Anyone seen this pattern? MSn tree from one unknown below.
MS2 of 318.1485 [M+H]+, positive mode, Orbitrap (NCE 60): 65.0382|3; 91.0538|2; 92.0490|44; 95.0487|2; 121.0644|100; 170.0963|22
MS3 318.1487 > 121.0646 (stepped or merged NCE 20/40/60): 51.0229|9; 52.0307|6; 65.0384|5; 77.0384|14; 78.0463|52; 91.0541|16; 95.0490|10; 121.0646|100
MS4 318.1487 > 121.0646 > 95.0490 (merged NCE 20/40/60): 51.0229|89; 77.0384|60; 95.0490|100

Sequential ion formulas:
C21H20NO2+ -(C13H11NO)-> C8H9O+ -(C2H2)-> C6H7O+
Q: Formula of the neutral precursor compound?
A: C21H19NO2
Q: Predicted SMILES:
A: c1ccccc1N(C(=O)Cc1ccc(OC)cc1)c1ccccc1
